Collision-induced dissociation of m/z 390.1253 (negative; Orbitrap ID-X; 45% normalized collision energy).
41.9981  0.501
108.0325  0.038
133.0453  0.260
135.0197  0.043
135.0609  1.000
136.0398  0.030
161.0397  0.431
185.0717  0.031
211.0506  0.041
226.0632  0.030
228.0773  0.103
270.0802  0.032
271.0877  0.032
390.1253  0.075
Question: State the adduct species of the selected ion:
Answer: [M-H]-
Question: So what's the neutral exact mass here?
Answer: 391.1332
Question: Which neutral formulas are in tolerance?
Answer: C22H18FN3O3 (-1.6 ppm), C17H21F4N3OS (-4.0 ppm), C20H17F4N3O (+4.6 ppm); 63 CHNOPSFCl formulas within 5 ppm
Question: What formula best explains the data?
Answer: C22H18FN3O3
Question: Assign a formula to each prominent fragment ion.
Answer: 228.0773 C12H10N3O2-; 211.0506 C12H7N2O2-; 185.0717 C11H9N2O-; 135.0609 C9H8F-; 135.0197 C6H3N2O2-; 133.0453 C9H6F-; 108.0325 C5H4N2O-; 41.9981 CNO-
Question: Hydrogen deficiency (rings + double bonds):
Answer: 15
Question: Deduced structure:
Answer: NC(=O)c1cccc(Oc2ccc(NC(=O)C3CC3c3ccc(F)cc3)cn2)c1
Question: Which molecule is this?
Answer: 3-({5-[(1R,2R)-2-(4-fluorophenyl)cyclopropaneamido]pyridin-2-yl}oxy)benzamide
